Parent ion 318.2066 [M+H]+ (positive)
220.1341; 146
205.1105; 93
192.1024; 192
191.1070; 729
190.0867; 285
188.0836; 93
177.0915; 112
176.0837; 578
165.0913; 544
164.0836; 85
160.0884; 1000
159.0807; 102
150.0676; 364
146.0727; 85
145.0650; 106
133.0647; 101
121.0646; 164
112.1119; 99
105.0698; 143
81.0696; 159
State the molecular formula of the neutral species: C19H27NO3. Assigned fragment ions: 191.1070 C12H15O2+; 176.0837 C11H12O2+; 165.0913 C10H13O2+; 160.0884 C11H12O+; 150.0676 C9H10O2+. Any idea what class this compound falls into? Organoheterocyclic compounds > Tetrahydroisoquinolines. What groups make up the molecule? ketone, methoxy, tertiary amine, benzene ring. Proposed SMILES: COc1cc2c(cc1OC)C1CC(=O)C(CC(C)C)CN1CC2. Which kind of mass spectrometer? Orbitrap ID-X. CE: NCE 60.
